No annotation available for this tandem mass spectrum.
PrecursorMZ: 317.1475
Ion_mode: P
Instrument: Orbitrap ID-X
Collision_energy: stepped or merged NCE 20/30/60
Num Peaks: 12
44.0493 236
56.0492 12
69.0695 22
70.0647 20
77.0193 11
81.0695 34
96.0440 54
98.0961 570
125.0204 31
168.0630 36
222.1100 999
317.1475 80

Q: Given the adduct [M+H]+, what is the neutral mass? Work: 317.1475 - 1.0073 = 316.1402 Da.
Mass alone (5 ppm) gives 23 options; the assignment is C15H19F3N2O2, error +1.1 ppm, RDBE 6.
My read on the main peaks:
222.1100 C10H15F3NO+, loss of C5H5NO
168.0630 C6H9F3NO+, loss of C9H11NO
125.0204 C4H4F3O+, loss of C11H16N2O
98.0961 C6H12N+, loss of C9H8F3NO2
96.0440 C5H6NO+, loss of C10H14F3NO
81.0695 C6H9+, loss of C9H11F3N2O2
44.0493 C2H6N+, loss of C13H14F3NO2
Q: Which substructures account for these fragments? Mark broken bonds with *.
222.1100 *CC1CCCN(C(=O)CCC(F)(F)F)C1
125.0204 *C(=O)CCC(F)(F)F
98.0961 *CC1CCCN(*)C1
96.0440 *Oc1ccncc1
All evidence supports C15H19F3N2O2 with the connectivity C(Oc1ccncc1)C1CCCN(C(=O)CCC(F)(F)F)C1.
